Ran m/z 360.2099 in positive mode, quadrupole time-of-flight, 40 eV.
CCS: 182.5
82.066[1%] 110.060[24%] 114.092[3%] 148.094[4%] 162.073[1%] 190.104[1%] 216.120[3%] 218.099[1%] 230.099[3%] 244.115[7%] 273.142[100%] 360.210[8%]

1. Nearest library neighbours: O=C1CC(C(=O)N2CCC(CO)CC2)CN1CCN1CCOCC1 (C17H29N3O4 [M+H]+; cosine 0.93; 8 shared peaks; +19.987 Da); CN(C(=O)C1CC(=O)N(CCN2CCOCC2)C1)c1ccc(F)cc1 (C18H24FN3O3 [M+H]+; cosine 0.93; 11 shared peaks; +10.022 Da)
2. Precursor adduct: [M+H]+
3. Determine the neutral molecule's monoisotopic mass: 359.2020
4. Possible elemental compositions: C12H25N9O4 (-0.9 ppm), C17H27F2N3O3 (+1.6 ppm), C10H30N7O5P (-5.5 ppm), C10H24F3N9O2 (+5.9 ppm); 40 CHNOPSFCl formulas within 10 ppm
5. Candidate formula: C17H27F2N3O3
6. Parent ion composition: C17H28F2N3O3+
7. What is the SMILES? C1C(=O)N(CCN2CCOCC2)CC1C(=O)N1CCC(C(F)F)CC1
